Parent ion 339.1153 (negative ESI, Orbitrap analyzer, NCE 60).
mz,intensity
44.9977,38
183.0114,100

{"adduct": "[M+Cl]-", "candidate_formulas": "C13H24N2O4S (+0.7 ppm), C16H20F4O (+2.9 ppm), C14H20N6S (-3.7 ppm), C8H19F3N6O3 (-3.9 ppm); 14 CHNOPSFCl formulas within 5 ppm", "formula": "C13H24N2O4S", "name": "N-(1-methanesulfonylpiperidin-3-yl)-2-methyloxane-4-carboxamide", "smiles": "CC1CC(C(=O)NC2CCCN(S(C)(=O)=O)C2)CCO1"}
